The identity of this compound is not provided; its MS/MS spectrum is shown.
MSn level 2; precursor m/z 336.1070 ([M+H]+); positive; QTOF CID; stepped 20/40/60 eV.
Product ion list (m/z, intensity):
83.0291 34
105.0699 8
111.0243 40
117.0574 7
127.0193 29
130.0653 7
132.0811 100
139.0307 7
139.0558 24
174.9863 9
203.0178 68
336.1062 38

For [M+H]+ the neutral molecule weighs 336.1070 - 1.0073 = 335.0997.
Formula: C17H18FNO3S, +1.7 ppm, RDBE 9 (one of 74 candidates at 10 ppm).
Peak-by-peak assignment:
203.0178 C8H8FO3S+, loss of C9H11N
174.9863 C6H4FO3S+, loss of C11H15N
139.0558 C8H8FO+, loss of C9H11NO2S
132.0811 C9H10N+, loss of C8H9FO3S
111.0243 C6H4FO+, loss of C11H15NO2S
105.0699 C8H9+, loss of C9H10FNO3S
83.0291 C5H4F+, loss of C12H15NO3S
Matched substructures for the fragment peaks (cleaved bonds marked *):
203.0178 *S(=O)(=O)c1ccc(F)c(OCC)c1
174.9863 *Oc1cc(S(*)(=O)=O)ccc1F
139.0558 *c1ccc(F)c(OCC)c1
132.0811 *N1CCc2ccccc2C1
What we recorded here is 2-(3-ethoxy-4-fluorobenzenesulfonyl)-1,2,3,4-tetrahydroisoquinoline, with formula C17H18FNO3S and SMILES CCOc1cc(S(=O)(=O)N2CCc3ccccc3C2)ccc1F.
